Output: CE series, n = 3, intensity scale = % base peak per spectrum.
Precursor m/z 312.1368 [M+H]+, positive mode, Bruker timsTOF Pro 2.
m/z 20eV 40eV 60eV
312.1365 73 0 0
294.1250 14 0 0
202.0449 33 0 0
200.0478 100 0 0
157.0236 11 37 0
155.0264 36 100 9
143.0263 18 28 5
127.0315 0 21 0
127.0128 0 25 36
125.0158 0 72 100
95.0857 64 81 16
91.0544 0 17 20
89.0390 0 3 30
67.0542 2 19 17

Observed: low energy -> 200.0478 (C9H11ClNO2+) base peak; high energy -> 125.0158 (C7H6Cl+) base peak.
1. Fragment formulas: 294.1250 C16H21ClNO2+, 200.0478 C9H11ClNO2+, 155.0264 C8H8ClO+, 143.0263 C7H8ClO+, 127.0315 C7H8Cl+, 125.0158 C7H6Cl+, 95.0857 C7H11+, 91.0544 C7H7+
2. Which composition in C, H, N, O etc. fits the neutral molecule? C16H22ClNO3
3. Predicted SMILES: Cc1c(Cl)cccc1OCC(=O)NC1CCC(CO)CC1
